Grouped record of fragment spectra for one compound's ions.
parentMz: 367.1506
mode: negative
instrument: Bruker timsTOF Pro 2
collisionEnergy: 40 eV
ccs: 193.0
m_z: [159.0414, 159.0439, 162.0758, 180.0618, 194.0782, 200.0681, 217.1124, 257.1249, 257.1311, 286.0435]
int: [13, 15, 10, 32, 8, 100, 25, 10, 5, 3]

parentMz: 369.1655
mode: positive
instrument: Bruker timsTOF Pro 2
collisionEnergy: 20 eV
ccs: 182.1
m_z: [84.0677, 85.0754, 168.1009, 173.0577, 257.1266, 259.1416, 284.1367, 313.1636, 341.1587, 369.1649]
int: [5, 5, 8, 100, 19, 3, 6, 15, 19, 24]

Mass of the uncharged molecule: 368.1579 from 367.1506 as [M-H]-, 368.1582 from 369.1655 as [M+H]+.
Elemental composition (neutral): C16H19F3N6O. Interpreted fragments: from the [M-H]- precursor, 257.1249 C13H16F3N2-; 200.0681 C10H9F3N-; 194.0782 C11H10F2N-; 180.0618 C10H8F2N-. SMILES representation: Cc1cc(C(F)(F)F)ccc1CN1CCN(C(=O)Cn2cnnn2)CC1. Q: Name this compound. 1-(4-{[2-methyl-4-(trifluoromethyl)phenyl]methyl}piperazin-1-yl)-2-(1H-1,2,3,4-tetrazol-1-yl)ethan-1-one.
